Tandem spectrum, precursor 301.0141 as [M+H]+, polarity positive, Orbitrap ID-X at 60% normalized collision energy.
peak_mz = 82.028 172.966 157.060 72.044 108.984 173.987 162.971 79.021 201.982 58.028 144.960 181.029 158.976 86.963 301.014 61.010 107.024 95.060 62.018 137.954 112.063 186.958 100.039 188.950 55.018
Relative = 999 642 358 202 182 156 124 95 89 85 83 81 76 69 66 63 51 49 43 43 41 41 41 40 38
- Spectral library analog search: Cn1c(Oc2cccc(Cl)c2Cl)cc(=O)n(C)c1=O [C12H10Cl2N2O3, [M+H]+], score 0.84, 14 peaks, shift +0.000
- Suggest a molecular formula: C12H10Cl2N2O3
- Elemental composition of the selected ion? C12H11Cl2N2O3+
- Fragment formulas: 162.971 C6H5Cl2O+; 157.060 C6H9N2O3+; 144.960 C6H3Cl2+; 112.063 C5H8N2O+; 108.984 C6H2Cl+; 107.024 C5H3N2O+; 95.060 C5H7N2+
- functional_groups: benzene ring; pyrimidine; aryl chloride
- Resolved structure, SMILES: Cn1c(Oc2ccc(Cl)c(Cl)c2)cc(=O)n(C)c1=O
